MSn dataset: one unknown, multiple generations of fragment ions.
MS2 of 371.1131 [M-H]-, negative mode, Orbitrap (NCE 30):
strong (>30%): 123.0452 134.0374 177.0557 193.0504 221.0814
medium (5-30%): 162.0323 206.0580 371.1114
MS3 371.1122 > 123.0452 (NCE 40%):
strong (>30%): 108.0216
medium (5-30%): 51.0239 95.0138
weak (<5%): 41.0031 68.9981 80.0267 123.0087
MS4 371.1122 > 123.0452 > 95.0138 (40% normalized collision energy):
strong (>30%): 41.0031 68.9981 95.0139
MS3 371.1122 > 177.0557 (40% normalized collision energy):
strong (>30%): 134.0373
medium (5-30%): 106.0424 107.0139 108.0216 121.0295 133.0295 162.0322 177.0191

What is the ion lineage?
C20H19O7- -(C13H12O5)-> C7H7O2- -(C2H4)-> C5H3O2-
C20H19O7- -(C10H10O4)-> C10H9O3-
Q: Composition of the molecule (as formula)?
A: C20H20O7
Q: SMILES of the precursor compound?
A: COc1cc(C(=O)C2(C)OC2(C)C(=O)c2ccc(O)c(OC)c2)ccc1O
